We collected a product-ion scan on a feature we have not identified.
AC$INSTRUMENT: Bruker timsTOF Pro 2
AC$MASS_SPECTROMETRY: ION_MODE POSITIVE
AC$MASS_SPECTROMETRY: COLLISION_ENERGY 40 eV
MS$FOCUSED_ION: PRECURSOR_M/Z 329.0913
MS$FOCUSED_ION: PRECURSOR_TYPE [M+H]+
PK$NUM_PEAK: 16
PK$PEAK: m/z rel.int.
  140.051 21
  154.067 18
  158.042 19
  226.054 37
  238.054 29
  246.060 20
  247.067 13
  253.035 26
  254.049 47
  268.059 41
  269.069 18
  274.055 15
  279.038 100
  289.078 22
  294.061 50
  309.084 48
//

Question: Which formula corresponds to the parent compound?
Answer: C15H12F4N2O2
Question: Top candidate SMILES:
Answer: COc1ccc(N(C)C(=O)c2cccnc2C(F)(F)F)cc1F
